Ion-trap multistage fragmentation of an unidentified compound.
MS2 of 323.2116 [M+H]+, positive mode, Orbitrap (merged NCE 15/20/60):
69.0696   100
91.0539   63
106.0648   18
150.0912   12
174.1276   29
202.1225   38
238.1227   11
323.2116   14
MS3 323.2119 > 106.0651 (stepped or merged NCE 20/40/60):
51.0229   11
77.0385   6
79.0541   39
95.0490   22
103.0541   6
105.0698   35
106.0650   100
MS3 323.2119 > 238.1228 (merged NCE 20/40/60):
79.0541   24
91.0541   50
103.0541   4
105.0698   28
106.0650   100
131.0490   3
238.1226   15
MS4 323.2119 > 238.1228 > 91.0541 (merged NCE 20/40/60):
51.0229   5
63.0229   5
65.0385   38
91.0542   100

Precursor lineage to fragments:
C21H27N2O+ -(C14H19NO)-> C7H8N+
C21H27N2O+ -(C5H11N)-> C16H16NO+ -(C9H9NO)-> C7H7+
formula: C21H26N2O
smiles: CC(C1CC1)N(Cc1ccccc1)C(=O)CC(N)c1ccccc1
